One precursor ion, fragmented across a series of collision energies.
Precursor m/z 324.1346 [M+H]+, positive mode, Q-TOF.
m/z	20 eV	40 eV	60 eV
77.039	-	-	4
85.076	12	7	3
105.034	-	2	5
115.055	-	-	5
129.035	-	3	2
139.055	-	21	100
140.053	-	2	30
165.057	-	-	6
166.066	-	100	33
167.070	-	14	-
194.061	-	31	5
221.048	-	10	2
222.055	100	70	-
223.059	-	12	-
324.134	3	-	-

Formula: C18H17N3O3
Name: 4-[(3-phenyl-2,1-benzoxazol-5-yl)formamido]butanamide
Smiles: c1cc2noc(-c3ccccc3)c2cc1C(=O)NCCCC(N)=O
